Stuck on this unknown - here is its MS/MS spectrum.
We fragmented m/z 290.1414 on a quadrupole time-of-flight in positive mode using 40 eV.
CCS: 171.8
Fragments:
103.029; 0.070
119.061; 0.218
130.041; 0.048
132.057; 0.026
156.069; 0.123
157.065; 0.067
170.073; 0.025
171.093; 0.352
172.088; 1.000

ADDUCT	[M+H]+
FORMULA	C17H15N5
SMILES	N#Cc1ccc(N2CCCC2c2nc3ccccc3[nH]2)nc1
